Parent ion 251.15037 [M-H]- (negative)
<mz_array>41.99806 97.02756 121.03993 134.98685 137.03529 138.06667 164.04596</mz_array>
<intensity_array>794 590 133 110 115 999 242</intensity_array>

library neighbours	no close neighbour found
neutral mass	252.1586
formula	C12H20N4O2
fragments	138.06667 C6H8N3O-; 97.02756 C3H3N3O-; 41.99806 CNO-
diagnostic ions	41.99806 = cyanate
smiles	CC(C)CCNC(=O)C1CCn2c(n[nH]c2=O)C1
instrument	Orbitrap ID-X
collision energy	NCE 45
